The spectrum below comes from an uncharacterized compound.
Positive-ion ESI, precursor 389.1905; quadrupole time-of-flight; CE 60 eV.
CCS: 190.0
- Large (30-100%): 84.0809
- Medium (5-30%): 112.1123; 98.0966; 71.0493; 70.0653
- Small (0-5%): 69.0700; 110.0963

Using [M+H]+, the arithmetic 389.1905 - 1.0073 gives 388.1832 Da for M.
Note: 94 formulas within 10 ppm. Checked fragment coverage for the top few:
C21H28N2O3S +3.0 ppm, 100%
C17H28N2O8 -3.5 ppm, 100%
C13H24N8O6 +3.5 ppm, 100%
Equal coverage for C21H28N2O3S and C17H28N2O8 in the MS/MS; the formula we report is C21H28N2O3S (+3.0 ppm, RDBE 9).
Interpretation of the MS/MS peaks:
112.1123 C7H14N+, loss of C14H15NO3S
98.0966 C6H12N+, loss of C15H17NO3S
84.0809 C5H10N+, loss of C16H19NO3S; tetrahydropyridinium (piperidine type)
71.0493 C4H7O+, loss of C17H22N2O2S
70.0653 C4H8N+, loss of C17H21NO3S
Bond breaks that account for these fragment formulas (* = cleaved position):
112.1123 *CCN1CCCCC1
98.0966 *CN1CCCCC1
84.0809 *N1CCCCC1
71.0493 *C1CCCO1
Identified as 1-[2-(4-{[2-(oxolan-2-yl)-1,3-thiazol-4-yl]methoxy}phenoxy)ethyl]piperidine (C21H28N2O3S); SMILES: c1cc(OCc2csc(C3CCCO3)n2)ccc1OCCN1CCCCC1
